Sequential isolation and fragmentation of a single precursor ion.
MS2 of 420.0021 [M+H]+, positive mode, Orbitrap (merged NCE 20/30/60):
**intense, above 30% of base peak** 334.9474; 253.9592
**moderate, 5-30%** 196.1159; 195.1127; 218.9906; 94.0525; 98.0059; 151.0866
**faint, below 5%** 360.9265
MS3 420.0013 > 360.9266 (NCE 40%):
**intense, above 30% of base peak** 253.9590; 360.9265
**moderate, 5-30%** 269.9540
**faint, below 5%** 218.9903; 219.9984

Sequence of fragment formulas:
C15H16Cl2N3O3S2+ -(C3H9N)-> C12H7Cl2N2O3S2+
Q: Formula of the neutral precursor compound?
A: C15H15Cl2N3O3S2
Q: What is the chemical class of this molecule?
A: Thioethers / Aryl thioethers
Q: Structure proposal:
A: CCCNC(=O)NS(=O)(=O)c1cnccc1Sc1ccc(Cl)c(Cl)c1
